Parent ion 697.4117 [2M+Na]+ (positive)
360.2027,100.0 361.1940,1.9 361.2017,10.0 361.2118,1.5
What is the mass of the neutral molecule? 337.2114
Formula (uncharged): C16H27N5O3
Calculate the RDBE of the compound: 6
Which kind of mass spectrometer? Bruker timsTOF Pro 2
Collision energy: 20 eV
CCS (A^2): 257.7
